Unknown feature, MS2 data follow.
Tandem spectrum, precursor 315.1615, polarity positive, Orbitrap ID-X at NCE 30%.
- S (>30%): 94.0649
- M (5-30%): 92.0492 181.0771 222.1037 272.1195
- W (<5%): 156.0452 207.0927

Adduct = [M+H]+
Formula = C17H19FN4O
Smiles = Cc1nc(C(=O)N2CCN(Cc3cccnc3)CC2)ccc1F
